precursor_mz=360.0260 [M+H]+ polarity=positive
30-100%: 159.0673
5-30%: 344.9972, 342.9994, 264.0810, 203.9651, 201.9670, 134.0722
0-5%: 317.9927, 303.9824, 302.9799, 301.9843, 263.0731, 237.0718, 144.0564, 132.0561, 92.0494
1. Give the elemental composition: C15H11BrFN5
2. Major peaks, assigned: 342.9994 C15H9BrFN4+; 264.0810 C15H9FN4+; 201.9670 C7H6BrFN+; 159.0673 C8H7N4+
3. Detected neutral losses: H3N (ammonia) to 342.9994
4. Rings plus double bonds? 12
5. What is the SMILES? Brc1cc(C2NC(N)=Nc3nc4ccccc4n32)ccc1F
6. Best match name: 13-(3-bromo-4-fluorophenyl)-1,8,10,12-tetraazatricyclo[7.4.0.0,2,7]trideca-2,4,6,8,10-pentaen-11-amine
7. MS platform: Bruker timsTOF Pro 2
8. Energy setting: 40 eV
9. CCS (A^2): 170.7
